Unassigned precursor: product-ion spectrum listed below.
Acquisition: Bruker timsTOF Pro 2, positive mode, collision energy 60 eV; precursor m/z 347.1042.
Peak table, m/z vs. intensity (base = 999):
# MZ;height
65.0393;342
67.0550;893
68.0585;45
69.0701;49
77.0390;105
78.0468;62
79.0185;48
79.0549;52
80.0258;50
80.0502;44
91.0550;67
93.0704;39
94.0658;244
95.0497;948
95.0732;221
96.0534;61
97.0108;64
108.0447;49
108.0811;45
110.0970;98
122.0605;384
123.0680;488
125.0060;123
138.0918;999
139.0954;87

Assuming [M+H]+, subtracting the adduct gives 347.1042 - 1.0073 = 346.0969 Da for the neutral.
Got 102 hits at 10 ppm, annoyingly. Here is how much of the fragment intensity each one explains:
C8H17F3N8S2 -0.1 ppm, 98%
C15H17F3N2O2S +1.8 ppm, 98%
C13H14N8O2S +2.5 ppm, 98%
Fragment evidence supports C15H17F3N2O2S and C8H17F3N8S2 equally; accepted formula C15H17F3N2O2S at +1.8 ppm with RDBE 7.
Explaining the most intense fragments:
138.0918 C8H12NO+, loss of C7H6F3NOS
125.0060 C6H5OS+, loss of C9H13F3N2O
123.0680 C7H9NO+, loss of C8H9F3NOS
122.0605 C7H8NO+, loss of C8H10F3NOS
95.0732 C6H9N+, loss of C9H9F3NO2S
95.0497 C6H7O+, loss of C9H11F3N2OS
67.0550 C5H7+, loss of C10H11F3N2O2S
Likely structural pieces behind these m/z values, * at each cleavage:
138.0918 *CCNC(=O)C#CC(C)C
123.0680 *CNC(=O)C#CC(C)C
122.0605 *CNC(=O)C#CC(C)C
95.0497 *C(=O)C#CC(C)C
Output: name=4-methyl-N-(2-{[oxo(phenyl)(trifluoromethyl)-lambda6-sulfanylidene]amino}ethyl)pent-2-ynamide; formula=C15H17F3N2O2S; smiles=CC(C)C#CC(=O)NCCN=S(=O)(c1ccccc1)C(F)(F)F
